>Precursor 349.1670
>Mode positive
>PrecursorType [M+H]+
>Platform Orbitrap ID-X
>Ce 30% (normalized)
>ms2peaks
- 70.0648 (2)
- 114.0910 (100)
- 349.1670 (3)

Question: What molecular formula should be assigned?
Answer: C17H21FN4O3
Question: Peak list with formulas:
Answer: 114.0910 C6H12NO+
Question: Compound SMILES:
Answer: COc1ccc(F)cc1C(=O)Nc1cnn(CCN2CCOCC2)c1
